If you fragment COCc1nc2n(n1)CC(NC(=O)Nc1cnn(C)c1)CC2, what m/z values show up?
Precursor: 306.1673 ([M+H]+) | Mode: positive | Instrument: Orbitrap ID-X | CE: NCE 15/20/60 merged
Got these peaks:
intense, 30-100%: m/z 134.071 [C7H8N3+],274.142 [C12H16N7O+],306.168 [C13H20N7O2+]
moderate, 5-30%: m/z 80.049 [C5H6N+],195.088 [C8H11N4O2+],257.115 [C12H13N6O+]
faint, 0-5%: m/z 53.038 [C4H5+],55.054 [C4H7+],82.028 [C4H4NO+],96.044 [C5H6NO+],110.071 [C5H8N3+],152.082 [C7H10N3O+],177.077 [C8H9N4O+],189.077 [C9H9N4O+],229.096,243.099 [C11H11N6O+]
